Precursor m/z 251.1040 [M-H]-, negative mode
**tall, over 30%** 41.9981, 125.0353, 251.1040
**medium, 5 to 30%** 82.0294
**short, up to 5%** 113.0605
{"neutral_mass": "252.1110", "formula": "C12H16N2O4", "fragments": "125.0353 C5H5N2O2-, 82.0294 C4H4NO-, 41.9981 CNO-", "smiles": "Cc1ncoc1C(=O)NCC(CC1CC1)C(=O)O", "instrument": "Orbitrap ID-X", "collision_energy": "merged NCE 20/30/60"}
